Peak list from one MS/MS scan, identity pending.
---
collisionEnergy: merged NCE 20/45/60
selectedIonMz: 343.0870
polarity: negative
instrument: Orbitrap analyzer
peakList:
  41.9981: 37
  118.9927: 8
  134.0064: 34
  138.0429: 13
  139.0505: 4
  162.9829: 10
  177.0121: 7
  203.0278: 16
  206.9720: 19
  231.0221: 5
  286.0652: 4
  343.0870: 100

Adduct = [M-H]-
Neutral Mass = 344.0943
Precursor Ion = C16H15N4O3S-
Fragments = 286.0652 C14H12N3O2S-; 203.0278 C10H7N2OS-; 177.0121 C8H5N2OS-; 139.0505 C6H7N2O2-; 138.0429 C6H6N2O2-; 134.0064 C7H4NS-; 41.9981 CNO-
Diagnostic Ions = 41.9981 = cyanate
Formula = C16H16N4O3S
Rdbe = 11
Groups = amide; imide; urea; benzene ring; piperidine; thiazole
Smiles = CN1C(=O)NC2(CCN(C(=O)c3ccc4ncsc4c3)CC2)C1=O
